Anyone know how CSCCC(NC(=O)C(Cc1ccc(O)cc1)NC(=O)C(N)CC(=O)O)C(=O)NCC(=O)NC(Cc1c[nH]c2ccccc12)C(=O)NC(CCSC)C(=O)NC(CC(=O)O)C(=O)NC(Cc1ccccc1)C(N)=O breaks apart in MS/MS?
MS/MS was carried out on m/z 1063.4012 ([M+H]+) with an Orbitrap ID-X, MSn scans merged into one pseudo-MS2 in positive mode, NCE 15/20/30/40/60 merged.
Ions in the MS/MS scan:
peak;MZ;RelativeIntensity;assignment
1;56.050;30;
2;61.011;32;C2H5S+
3;85.040;37;C3H5N2O+
4;91.054;43;C7H7+
5;104.053;42;
6;107.049;21;C7H7O+
7;117.058;23;C8H7N+
8;120.081;28;C8H10N+
9;130.065;53;C9H8N+
10;132.081;75;C9H10N+
11;136.076;95;C8H10NO+
12;144.081;20;
13;146.060;48;C9H8NO+
14;159.092;100;C10H11N2+
15;160.076;18;
16;169.077;27;
17;170.061;27;
18;187.088;31;
19;244.109;20;
20;251.104;41;
